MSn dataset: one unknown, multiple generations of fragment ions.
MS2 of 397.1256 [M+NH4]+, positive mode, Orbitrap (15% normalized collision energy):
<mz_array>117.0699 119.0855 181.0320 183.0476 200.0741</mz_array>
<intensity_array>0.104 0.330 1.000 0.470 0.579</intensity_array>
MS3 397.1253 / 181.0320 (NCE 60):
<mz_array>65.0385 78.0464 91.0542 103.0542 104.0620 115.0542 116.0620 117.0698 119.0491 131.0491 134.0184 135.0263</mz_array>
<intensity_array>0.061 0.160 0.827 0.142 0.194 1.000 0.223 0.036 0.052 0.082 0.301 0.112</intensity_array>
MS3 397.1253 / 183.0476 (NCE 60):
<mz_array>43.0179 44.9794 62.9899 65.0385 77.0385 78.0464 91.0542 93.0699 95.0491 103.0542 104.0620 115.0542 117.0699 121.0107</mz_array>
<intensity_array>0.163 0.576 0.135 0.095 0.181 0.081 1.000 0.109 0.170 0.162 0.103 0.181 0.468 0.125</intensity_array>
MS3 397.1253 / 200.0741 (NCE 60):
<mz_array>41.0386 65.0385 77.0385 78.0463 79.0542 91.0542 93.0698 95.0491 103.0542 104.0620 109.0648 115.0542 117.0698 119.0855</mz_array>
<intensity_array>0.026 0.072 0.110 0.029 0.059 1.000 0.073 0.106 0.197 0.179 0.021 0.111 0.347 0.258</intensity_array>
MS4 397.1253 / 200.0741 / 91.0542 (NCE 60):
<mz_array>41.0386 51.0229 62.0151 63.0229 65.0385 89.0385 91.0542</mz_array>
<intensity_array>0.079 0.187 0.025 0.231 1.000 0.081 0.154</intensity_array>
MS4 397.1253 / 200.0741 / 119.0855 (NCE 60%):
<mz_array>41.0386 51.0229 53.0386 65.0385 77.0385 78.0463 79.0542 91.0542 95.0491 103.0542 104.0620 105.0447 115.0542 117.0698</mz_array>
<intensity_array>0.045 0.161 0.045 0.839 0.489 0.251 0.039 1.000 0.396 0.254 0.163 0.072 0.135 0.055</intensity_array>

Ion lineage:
C18H25N2O4S2+, minus C9H16N2O2S gives C9H9O2S+
C18H25N2O4S2+, minus C9H14N2O2S gives C9H11O2S+
C18H25N2O4S2+, minus C9H11NO2S gives C9H14NO2S+, minus C2H7NO2S gives C7H7+
C18H25N2O4S2+, minus C9H11NO2S gives C9H14NO2S+, minus H3NO2S gives C9H11+
Q: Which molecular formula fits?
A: C18H21NO4S2
Q: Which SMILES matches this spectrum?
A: Cc1ccc(CCS(=O)(=O)NC2CS(=O)(=O)Cc3ccccc32)cc1
